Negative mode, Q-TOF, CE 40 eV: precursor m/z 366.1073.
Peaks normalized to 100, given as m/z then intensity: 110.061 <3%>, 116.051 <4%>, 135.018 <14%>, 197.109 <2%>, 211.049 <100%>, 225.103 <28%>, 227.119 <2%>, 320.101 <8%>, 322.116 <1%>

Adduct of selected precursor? [M-H]-
Molecule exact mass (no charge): 367.1144
PRECURSOR_FORMULA: C17H15F3N3O3-
The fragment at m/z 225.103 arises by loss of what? C3H2F3NO2
Give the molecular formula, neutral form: C17H16F3N3O3
Give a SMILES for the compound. C(F)(F)(F)c1ccn(-c2ccc(C(=O)N3CCCCC3C(=O)O)cc2)n1
